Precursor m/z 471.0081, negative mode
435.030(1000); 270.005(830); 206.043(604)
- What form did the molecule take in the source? [M+Cl]-
- Candidate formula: C19H17FN2O3S3
- Major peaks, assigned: 435.030 C19H16FN2O3S3-
- Neutral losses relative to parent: ClH (hydrogen chloride) to 435.030
- In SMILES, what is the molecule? CSc1cccc(NC(=O)c2sccc2S(=O)(=O)N(C)c2ccc(F)cc2)c1
- Which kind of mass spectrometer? Orbitrap ID-X
- Energy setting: NCE 15%
